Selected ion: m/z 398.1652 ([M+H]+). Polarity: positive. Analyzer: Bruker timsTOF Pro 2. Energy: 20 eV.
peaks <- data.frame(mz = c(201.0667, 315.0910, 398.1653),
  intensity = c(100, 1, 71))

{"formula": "C20H23N5O2S", "fragments": "201.0667 C11H9N2O2+", "smiles": "Cc1csc(NC2CCN(C(=O)c3ccc4c(c3)[nH]c(=O)n4C3CC3)CC2)n1"}
